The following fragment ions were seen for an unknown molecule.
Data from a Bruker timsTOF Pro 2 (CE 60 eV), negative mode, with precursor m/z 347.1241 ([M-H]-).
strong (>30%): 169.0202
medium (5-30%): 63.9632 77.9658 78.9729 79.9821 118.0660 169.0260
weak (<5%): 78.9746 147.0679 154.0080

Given [M-H]-, one obtains M = 347.1241 + 1.0073 = 348.1314 Da.
89 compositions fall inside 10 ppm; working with C18H21FN2O2S (+1.7 ppm; RDBE 9).
Assign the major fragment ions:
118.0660 C8H8N-, loss of C10H12FNO2S
79.9821 H2NO2S-, loss of C18H18FN
78.9729 HNO2S-, loss of C18H19FN
77.9658 NO2S-, loss of C18H20FN
63.9632 O2S-, loss of C18H20FN2
Q: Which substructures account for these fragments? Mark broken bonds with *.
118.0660 *NCCc1ccc(*)cc1
79.9821 *S(N)(=O)=O
78.9729 *S(N)(=O)=O
77.9658 *S(N)(=O)=O
Verdict: 4-{2-[(6-fluoro-2-methyl-2,3-dihydro-1H-inden-1-yl)amino]ethyl}benzene-1-sulfonamide, formula C18H21FN2O2S, SMILES CC1Cc2ccc(F)cc2C1NCCc1ccc(S(N)(=O)=O)cc1.
